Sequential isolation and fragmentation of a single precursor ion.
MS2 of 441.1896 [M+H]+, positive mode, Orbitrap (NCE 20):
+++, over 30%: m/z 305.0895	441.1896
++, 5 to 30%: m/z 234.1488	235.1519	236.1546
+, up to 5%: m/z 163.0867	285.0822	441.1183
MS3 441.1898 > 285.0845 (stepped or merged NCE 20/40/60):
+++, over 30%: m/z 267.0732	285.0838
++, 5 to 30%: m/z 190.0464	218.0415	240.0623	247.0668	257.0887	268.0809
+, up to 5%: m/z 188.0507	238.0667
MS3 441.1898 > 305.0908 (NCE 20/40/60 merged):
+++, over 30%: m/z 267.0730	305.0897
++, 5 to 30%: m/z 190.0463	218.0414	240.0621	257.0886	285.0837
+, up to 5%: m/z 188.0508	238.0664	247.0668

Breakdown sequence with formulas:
C24H24F3N4O+ -(C8H13FN2)-> C16H11F2N2O+
C24H24F3N4O+ -(C8H12N2)-> C16H12F3N2O+
Which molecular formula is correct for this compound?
C24H23F3N4O
Write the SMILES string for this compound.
CC(C)c1ccc(NC(=O)c2c(-c3cc(F)ccc3F)ccnc2N2CCC(F)C2)cn1
Name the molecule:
Nav1.1 activator 1
